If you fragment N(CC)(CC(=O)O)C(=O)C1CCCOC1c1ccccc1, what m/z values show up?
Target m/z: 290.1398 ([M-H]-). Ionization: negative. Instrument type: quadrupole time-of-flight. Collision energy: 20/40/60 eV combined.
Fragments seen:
**30-100%** 102.0553 [C4H8NO2-], 216.1394 [C14H18NO-], 290.1396 [C16H20NO4-]
**5-30%** 131.0865 [C10H11-], 157.0655 [C11H9O-], 159.0815 [C11H11O-], 187.0763 [C12H11O2-], 246.1500 [C15H20NO2-]
**0-5%** 129.0706 [C10H9-], 131.0500 [C9H7O-], 133.0652 [C9H9O-], 169.0660 [C12H9O-], 190.1236 [C12H16NO-], 200.1072 [C13H14NO-]
Collision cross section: 179.9
